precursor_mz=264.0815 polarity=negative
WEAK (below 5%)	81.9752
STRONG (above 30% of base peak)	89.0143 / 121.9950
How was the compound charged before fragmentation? [M-H]-. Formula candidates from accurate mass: C12H15N3O2S (+1.1 ppm), C9H16FN3O3S (-3.3 ppm), C9H13F6NO (-5.1 ppm), C17H12FNO (-5.7 ppm); 21 CHNOPSFCl formulas within 10 ppm. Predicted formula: C12H15N3O2S. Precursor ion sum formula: C12H14N3O2S-. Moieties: amide, tertiary amine, nitrile, morpholine, thiophene. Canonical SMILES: CC1CN(CC(=O)Nc2sccc2C#N)CCO1. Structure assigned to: N-(3-cyanothiophen-2-yl)-2-(2-methylmorpholin-4-yl)acetamide. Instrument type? Bruker timsTOF Pro 2. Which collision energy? 60 eV. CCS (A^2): 161.9.
